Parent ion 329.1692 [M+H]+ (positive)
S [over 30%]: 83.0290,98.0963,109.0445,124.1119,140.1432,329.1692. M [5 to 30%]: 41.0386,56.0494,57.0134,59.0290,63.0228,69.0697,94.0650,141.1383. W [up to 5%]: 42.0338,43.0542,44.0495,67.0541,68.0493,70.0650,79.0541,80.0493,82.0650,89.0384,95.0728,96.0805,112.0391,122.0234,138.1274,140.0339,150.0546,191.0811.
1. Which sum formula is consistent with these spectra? C16H25FN2O2S
2. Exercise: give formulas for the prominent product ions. 141.1383 C8H17N2+, 140.1432 C9H18N+, 124.1119 C8H14N+, 109.0445 C7H6F+, 98.0963 C6H12N+
3. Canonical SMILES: C1CN(C(C)C)CCC1CNS(=O)(=O)Cc1ccc(F)cc1
4. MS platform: Orbitrap ID-X, MSn scans merged into one pseudo-MS2
5. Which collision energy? stepped or merged NCE 20/40/45/60
